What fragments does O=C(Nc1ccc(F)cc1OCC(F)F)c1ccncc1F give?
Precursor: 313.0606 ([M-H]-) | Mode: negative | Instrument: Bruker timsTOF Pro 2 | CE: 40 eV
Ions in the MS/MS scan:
strong (>30%): 96.026 [C5H3FN-] 152.016 [C7H3FNO2-]
medium (5-30%): 76.020 148.020 [C8H3FNO-] 151.007 [C7H2FNO2-] 176.015 [C9H3FNO2-] 196.021 [C9H4F2NO2-]
weak (<5%): 95.031 120.025 [C7H3FN-] 225.049 231.038 [C12H5F2N2O-] 253.041 [C14H6FN2O2-]
Ion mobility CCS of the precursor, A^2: 160.5
